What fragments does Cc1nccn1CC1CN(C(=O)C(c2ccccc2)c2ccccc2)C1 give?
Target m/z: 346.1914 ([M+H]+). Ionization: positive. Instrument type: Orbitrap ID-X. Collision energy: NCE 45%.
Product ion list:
strong (>30%): 167.085
medium (5-30%): 123.091 70.065 152.118 83.060 346.191
weak (<5%): 95.060 135.091 165.070 158.096 153.102 152.062
